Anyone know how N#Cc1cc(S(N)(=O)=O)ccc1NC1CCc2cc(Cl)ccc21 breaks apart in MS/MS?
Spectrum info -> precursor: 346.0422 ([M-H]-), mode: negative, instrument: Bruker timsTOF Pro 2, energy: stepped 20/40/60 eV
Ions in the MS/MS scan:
Ion m/z | 77.965 | 104.037 | 115.029 | 116.037 | 117.045 | 132.032 | 196.018 | 346.042
relative abundance | 12 | 2 | 4 | 6 | 32 | 2 | 59 | 100
assignment | NO2S- | - | C7H3N2- | C7H4N2- | C7H5N2- | - | C7H6N3O2S- | C16H13ClN3O2S-
